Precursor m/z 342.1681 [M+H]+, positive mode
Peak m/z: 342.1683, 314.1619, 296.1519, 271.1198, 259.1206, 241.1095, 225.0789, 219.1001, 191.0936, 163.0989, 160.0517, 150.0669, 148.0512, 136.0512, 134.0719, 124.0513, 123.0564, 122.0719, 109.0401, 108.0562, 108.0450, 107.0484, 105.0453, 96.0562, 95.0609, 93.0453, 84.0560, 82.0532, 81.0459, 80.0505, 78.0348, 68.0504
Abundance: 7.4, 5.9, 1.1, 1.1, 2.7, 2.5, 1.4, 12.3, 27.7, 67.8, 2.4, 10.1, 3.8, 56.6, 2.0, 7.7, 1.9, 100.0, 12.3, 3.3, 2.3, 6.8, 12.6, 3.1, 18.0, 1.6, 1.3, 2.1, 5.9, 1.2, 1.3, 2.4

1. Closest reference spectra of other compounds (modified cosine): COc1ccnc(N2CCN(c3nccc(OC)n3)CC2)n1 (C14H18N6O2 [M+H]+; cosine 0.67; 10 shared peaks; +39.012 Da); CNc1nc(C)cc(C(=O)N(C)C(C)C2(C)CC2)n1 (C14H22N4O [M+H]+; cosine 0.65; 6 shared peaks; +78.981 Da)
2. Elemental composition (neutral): C16H19N7O2
3. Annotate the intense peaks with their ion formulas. 136.0512 C6H6N3O+; 122.0719 C6H8N3+; 95.0609 C5H7N2+
4. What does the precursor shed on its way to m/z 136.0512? C10H14N4O
5. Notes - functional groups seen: amide, methoxy, benzene ring, pyrazole
6. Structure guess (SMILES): COc1ccccc1NC(=O)c1c(C)n[nH]c1NCc1cnnn1C
7. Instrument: Bruker timsTOF Pro 2
8. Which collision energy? 20/40/60 eV combined
9. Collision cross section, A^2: 189.2
